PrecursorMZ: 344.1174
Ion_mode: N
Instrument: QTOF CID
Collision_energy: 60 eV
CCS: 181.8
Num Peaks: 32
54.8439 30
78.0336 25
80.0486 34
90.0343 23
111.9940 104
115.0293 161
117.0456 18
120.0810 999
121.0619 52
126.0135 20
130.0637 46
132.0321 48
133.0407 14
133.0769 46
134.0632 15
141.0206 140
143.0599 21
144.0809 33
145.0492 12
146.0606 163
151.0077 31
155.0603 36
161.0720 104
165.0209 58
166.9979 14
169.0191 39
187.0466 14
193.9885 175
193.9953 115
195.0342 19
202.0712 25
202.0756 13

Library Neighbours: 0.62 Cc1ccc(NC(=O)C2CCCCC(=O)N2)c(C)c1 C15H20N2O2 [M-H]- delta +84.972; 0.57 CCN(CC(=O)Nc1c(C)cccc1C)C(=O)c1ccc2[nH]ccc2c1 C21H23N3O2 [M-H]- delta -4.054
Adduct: [M-H]-
Formula: C18H20ClN3O2
Fragments: 193.9885 C8H3ClN2O2-, 161.0720 C9H9N2O-, 146.0606 C9H8NO-, 141.0206 C6H6ClN2-, 120.0810 C8H10N-
Groups: amide, benzene ring, pyridine, aryl chloride
Smiles: CCN(CC(=O)Nc1c(C)cccc1C)C(=O)c1ccc(Cl)cn1
